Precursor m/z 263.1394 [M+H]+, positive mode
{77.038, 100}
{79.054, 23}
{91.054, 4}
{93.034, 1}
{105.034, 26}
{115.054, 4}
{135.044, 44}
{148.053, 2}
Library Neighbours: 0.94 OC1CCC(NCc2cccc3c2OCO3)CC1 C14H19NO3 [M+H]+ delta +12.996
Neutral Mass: 262.1317
Formula: C14H18N2O3
Precursor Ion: C14H19N2O3+
Fragments: 135.044 C8H7O2+, 105.034 C7H5O+, 91.054 C7H7+, 79.054 C6H7+, 77.038 C6H5+
Smiles: O=C(CNCC1CC1)NCc1cccc2c1OCO2
Instrument: Bruker timsTOF Pro 2
Collision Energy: 60 eV
Ccs: 168.0
